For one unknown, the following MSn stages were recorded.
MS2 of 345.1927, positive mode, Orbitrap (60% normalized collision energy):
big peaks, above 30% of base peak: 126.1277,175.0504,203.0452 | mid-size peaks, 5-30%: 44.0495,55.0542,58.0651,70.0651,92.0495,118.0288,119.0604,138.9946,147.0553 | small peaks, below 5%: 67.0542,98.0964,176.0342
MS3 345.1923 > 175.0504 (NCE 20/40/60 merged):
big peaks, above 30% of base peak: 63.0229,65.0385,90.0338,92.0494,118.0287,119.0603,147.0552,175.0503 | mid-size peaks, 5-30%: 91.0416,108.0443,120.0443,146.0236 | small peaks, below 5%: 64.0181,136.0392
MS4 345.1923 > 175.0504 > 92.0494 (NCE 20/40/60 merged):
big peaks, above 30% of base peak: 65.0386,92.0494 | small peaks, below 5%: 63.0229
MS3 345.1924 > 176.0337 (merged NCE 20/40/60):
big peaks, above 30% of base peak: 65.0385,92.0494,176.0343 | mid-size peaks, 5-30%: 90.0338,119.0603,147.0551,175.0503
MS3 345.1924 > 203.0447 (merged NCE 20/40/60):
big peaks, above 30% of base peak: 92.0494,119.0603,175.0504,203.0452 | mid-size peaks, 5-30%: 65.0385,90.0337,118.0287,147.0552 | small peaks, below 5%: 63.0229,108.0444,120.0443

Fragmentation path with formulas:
C18H25N4O3+ -(C9H18N2O)-> C9H7N2O2+ -(C3HNO2)-> C6H6N+
C18H25N4O3+ -(C9H19N3)-> C9H6NO3+
C18H25N4O3+ -(C8H18N2)-> C10H7N2O3+
ADDUCT	[M+H]+
FORMULA	C18H24N4O3
SMILES	CN1CCC(CCNC(=O)c2ccc3c(c2)NC(=O)CNC3=O)CC1
